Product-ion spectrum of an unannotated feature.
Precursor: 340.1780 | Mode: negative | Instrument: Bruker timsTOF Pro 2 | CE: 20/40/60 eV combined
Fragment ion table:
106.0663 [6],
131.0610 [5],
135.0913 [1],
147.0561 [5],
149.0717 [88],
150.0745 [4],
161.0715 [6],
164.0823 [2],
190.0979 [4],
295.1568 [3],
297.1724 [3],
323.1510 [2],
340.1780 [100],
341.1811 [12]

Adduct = [M-H]-
Precursor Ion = C18H22N5O2-
Fragments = 161.0715 C9H9N2O-; 149.0717 C8H9N2O-; 106.0663 C7H8N-
Formula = C18H23N5O2
Rdbe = 10
Smiles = Cc1c(C2CN(C(=O)c3[nH]ccc3C3CC3)CC2C(N)=O)cnn1C
